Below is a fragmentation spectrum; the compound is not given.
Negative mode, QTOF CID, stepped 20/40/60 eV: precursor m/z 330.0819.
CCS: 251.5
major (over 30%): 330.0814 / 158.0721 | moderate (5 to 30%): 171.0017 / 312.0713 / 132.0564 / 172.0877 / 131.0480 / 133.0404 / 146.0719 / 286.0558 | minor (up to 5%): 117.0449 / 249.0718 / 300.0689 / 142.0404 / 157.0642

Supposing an [M-H]- ion, M works out to 330.0819 + 1.0073 = 331.0892 Da.
63 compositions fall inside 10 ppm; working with C17H15ClFN3O (+1.2 ppm; RDBE 11).
Explaining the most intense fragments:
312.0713 C17H12ClFN3-, loss of water (H2O)
300.0689 C16H12ClFN3-, loss of formaldehyde (CH2O)
286.0558 C15H10ClFN3-, loss of C2H4O
172.0877 C10H10N3-, loss of C7H4ClFO
171.0017 C8H5ClFO-, loss of C9H9N3
158.0721 C9H8N3-, loss of C8H6ClFO
146.0719 C8H8N3-, loss of C9H6ClFO
132.0564 C7H6N3-, loss of C10H8ClFO
117.0449 C7H5N2-, loss of C10H9ClFNO
Likely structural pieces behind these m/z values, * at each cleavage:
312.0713 *CCN(CC(*)c1ccc(F)c(Cl)c1)c1nc2ccccc2[nH]1
300.0689 *CN(CC(*)c1ccc(F)c(Cl)c1)c1nc2ccccc2[nH]1
286.0558 *C(CN(*)c1nc2ccccc2[nH]1)c1ccc(F)c(Cl)c1
172.0877 *CCN(C*)c1nc2ccccc2[nH]1
Matched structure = 2-[2-(3-chloro-4-fluorophenyl)morpholin-4-yl]-1H-1,3-benzodiazole, C17H15ClFN3O, Fc1ccc(C2CN(c3nc4ccccc4[nH]3)CCO2)cc1Cl
